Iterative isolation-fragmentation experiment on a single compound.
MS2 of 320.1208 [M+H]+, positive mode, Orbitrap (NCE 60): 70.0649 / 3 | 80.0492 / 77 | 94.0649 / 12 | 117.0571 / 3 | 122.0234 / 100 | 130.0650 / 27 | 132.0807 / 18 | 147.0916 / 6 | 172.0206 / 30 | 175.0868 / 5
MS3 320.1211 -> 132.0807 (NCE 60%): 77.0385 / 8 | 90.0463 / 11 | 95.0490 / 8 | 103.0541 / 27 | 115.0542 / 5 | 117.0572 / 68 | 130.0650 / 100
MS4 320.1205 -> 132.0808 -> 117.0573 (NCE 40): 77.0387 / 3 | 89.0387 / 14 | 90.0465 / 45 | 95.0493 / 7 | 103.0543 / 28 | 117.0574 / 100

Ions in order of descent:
C16H16F2N3O2+ -(C7H6F2N2O2)-> C9H10N+ -(CH3)-> C8H7N+
Formula	C16H15F2N3O2
Smiles	O(c1ccc(C(=O)N2CCCC2c2ccncc2)cn1)C(F)F
